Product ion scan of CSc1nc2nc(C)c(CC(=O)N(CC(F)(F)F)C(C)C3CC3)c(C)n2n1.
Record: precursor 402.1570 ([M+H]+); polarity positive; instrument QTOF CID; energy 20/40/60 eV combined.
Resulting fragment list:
402.158; 999 [C17H23F3N5OS+] / 334.095; 576 [C12H15F3N5OS+] / 161.083; 492 / 288.107; 95 [C11H13F3N5O+] / 207.070; 89 [C9H11N4S+] / 208.078; 81 / 235.065; 52 [C10H11N4OS+] / 336.092; 39 / 120.057; 35 / 287.099; 26 / 189.077; 21 [C9H9N4O+] / 68.025; 20
CCS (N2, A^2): 192.0
